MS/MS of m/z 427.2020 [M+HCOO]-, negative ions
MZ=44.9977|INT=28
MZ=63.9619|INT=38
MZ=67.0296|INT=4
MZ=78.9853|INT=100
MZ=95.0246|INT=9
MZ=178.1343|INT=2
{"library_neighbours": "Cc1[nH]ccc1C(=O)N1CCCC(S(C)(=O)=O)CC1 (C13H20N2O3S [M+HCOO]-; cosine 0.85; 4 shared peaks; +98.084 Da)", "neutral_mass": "382.2039", "candidate_formulas": "C18H30N4O3S (-0.2 ppm), C16H24F2N8O (-0.8 ppm), C17H32ClFN2O4 (+0.9 ppm), C26H26N2O (-1.9 ppm), C18H33ClF2N2S (+4.4 ppm); 29 CHNOPSFCl formulas within 5 ppm", "formula": "C18H30N4O3S", "fragments": "78.9853 CH3O2S-; 67.0296 C3H3N2-; 63.9619 O2S-", "smiles": "n1c(C2CCCCC2)c(NC(=O)N2CCCC(CS(C)(=O)=O)C2)cn1C", "instrument": "Orbitrap ID-X", "collision_energy": "60% (normalized)"}
